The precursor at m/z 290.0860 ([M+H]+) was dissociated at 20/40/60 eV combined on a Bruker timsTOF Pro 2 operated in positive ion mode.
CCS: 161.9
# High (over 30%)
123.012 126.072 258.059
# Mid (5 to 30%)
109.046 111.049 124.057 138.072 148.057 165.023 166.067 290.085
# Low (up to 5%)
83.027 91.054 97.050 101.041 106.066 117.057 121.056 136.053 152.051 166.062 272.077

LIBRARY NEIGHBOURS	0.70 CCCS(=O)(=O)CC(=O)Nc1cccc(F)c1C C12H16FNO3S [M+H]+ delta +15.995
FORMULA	C12H16FNO4S
PRECURSOR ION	C12H17FNO4S+
FRAGMENTS	258.059 C11H13FNO3S+, 138.072 C8H9FN+, 126.072 C7H9FN+, 123.012 C3H7O3S+, 109.046 C7H6F+
SMILES	COCCS(=O)(=O)CC(=O)Nc1cc(F)ccc1C
